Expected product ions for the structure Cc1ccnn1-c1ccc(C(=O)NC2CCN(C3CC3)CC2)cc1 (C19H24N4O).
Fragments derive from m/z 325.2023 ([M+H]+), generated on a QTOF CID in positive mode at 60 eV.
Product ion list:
MZ;rel. int.;label
116.050;999;C8H6N+
157.077;716;C10H9N2+
185.072;630;C11H9N2O+
130.066;470;C9H8N+
156.069;237;C10H8N2+
89.039;221;C7H5+
142.053;203;C9H6N2+
155.061;197;C10H7N2+
90.035;176;C6H4N+
103.054;165;
128.062;165;
